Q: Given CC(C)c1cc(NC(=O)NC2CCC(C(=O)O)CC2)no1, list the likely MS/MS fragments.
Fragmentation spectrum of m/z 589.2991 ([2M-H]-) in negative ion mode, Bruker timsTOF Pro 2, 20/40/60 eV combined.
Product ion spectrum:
142.088 100, 168.067 11, 294.146 84
